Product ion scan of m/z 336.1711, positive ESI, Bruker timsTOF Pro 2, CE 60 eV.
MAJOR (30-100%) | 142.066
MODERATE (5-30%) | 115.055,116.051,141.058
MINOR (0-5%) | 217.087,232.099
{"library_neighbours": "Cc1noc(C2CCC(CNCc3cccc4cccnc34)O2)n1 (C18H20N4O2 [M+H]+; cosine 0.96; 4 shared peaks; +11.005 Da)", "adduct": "[M+H]+", "candidate_formulas": "C20H21N3O2 (+1.3 ppm), C17H22FN3O3 (-2.1 ppm), C12H26ClN7S (-6.2 ppm), C15H27FNO4P (-7.0 ppm), C16H27ClFNO3 (-7.5 ppm); 37 CHNOPSFCl formulas within 10 ppm", "formula": "C20H21N3O2", "smiles": "CC(CO)NC(=O)c1ccc(NCc2cccc3cccnc23)cc1", "name": "N-(1-hydroxypropan-2-yl)-4-{[(quinolin-8-yl)methyl]amino}benzamide"}
